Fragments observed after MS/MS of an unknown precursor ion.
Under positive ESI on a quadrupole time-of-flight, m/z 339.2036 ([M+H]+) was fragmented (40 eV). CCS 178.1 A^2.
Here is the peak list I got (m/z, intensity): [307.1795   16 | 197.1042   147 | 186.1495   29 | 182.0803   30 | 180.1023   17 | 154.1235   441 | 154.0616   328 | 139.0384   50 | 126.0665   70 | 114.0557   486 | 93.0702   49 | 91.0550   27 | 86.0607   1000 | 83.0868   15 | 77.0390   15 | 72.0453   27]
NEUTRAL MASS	338.1954
PRECURSOR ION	C16H27N4O4+
FRAGMENTS	154.1235 C9H16NO+; 114.0557 C5H8NO2+; 86.0607 C4H8NO+
FORMULA	C16H26N4O4
RDBE	6
GROUPS	methoxy, urea, morpholine, pyrazole
SMILES	c1(OC)nn(C)cc1NC(=O)N1CCOCC1C1CCCC1OC
NAME	N-(3-methoxy-1-methyl-1H-pyrazol-4-yl)-3-(2-methoxycyclopentyl)morpholine-4-carboxamide
